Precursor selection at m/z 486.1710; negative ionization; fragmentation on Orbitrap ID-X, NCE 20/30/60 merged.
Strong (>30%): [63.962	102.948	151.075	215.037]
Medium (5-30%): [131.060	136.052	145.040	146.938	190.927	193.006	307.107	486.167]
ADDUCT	[M-H]-
FORMULA	C24H29N3O6S
PRECURSOR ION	C24H28N3O6S-
GROUPS	amide, sulfone, methoxy, benzene ring, morpholine, imidazole
SMILES	O(C)c1cc(CS(=O)(=O)c2nc3ccccc3n2CC(=O)N2CC(C)OC(C)C2)cc(OC)c1
